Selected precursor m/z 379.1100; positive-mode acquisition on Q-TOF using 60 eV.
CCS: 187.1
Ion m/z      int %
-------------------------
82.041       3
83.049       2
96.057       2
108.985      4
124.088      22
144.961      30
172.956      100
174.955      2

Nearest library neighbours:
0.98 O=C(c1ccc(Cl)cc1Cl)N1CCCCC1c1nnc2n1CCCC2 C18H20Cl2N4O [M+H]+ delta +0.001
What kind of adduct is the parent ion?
[M+H]+
State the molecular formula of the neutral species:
C18H20Cl2N4O
Can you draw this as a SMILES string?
O=C(c1cc(Cl)ccc1Cl)N1CCCCC1c1nnc2n1CCCC2
